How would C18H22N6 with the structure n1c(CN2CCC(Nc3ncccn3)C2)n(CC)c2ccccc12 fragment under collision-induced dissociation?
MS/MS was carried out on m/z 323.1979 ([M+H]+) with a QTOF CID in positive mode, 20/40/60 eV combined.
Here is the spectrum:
82.0658 (999), 96.0561 (52), 120.0564 (51), 131.0608 (62), 134.0719 (67), 159.0922 (572), 177.1141 (762), 323.1990 (955)
